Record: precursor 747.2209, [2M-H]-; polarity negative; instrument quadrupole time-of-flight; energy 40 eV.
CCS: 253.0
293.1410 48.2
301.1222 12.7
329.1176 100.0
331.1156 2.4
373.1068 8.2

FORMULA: C18H19ClN4O3
FRAGMENTS: 329.1176 C17H18ClN4O-, 301.1222 C16H18ClN4-, 293.1410 C17H17N4O-
SMILES: CC(C(=O)O)c1cccc(NC(=O)c2nc(N3CCCC3)ncc2Cl)c1
